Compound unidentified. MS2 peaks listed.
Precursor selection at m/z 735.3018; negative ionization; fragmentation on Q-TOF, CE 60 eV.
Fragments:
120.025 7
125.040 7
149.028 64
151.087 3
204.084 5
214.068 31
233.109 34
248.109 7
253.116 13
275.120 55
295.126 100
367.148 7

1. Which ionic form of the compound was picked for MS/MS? [2M-H]-
2. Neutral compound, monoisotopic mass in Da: 368.1548
3. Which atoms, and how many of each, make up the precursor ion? C36H43F4N4O8-
4. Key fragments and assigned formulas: 275.120 C15H16FN2O2-, 233.109 C13H14FN2O-, 214.068 C10H10F2NO2-
5. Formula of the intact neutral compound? C18H22F2N2O4
6. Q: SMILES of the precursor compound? CC(=O)N1CCC(C(=O)N(CCC(=O)O)Cc2cccc(F)c2F)CC1
7. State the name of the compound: 3-[1-(1-acetylpiperidin-4-yl)-N-[(2,3-difluorophenyl)methyl]formamido]propanoic acid
